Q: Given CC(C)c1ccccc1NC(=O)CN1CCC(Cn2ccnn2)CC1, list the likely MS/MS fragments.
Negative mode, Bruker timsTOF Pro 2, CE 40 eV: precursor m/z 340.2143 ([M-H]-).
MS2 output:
major at m/z 174.092,271.182,191.119,134.097.
moderate at m/z 68.026,243.150,203.119,340.213.
minor at m/z 132.046.
